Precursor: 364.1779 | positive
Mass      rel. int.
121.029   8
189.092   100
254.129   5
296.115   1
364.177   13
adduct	[M+H]+
neutral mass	363.1695
formula	C20H21N5O2
groups	amide, benzene ring, pyrazole
smiles	Cc1ccc(-n2nccc2NC(=O)c2cccc(OC3CCCC3)c2)nn1
instrument	Bruker timsTOF Pro 2
collision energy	20 eV
ccs	194.8
